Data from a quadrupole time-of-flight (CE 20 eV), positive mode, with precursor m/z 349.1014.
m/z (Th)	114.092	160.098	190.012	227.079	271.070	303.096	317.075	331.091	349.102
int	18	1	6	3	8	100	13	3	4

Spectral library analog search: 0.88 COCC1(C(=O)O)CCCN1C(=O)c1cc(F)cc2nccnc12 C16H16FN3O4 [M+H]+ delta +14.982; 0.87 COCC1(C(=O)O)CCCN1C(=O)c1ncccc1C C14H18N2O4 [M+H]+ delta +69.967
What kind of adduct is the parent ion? [M+H]+
Which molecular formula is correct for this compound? C14H15F3N2O5
Functional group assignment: carboxylic acid; amide; methoxy; pyridine; pyrrolidine; trifluoromethyl
Propose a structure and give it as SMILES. C(OC)C1(C(=O)O)CCCN1C(=O)c1ccc(C(F)(F)F)[nH]c1=O
